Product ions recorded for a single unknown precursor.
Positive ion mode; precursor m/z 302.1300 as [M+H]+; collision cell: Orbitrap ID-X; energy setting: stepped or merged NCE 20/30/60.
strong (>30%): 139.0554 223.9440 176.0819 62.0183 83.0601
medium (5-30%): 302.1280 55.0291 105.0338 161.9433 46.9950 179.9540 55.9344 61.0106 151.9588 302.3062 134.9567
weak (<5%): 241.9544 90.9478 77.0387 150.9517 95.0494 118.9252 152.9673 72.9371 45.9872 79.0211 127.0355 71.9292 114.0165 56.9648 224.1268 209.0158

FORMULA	C16H16FN3O2
GROUPS	methoxy, benzene ring, aryl fluoride
SMILES	n1c(CC)noc1-c1cccn1Cc1ccc(OC)c(F)c1
NAME	3-ETHYL-5-{1-[(3-FLUORO-4-METHOXYPHENYL)METHYL]-1H-PYRROL-2-YL}-1,2,4-OXADIAZOLE
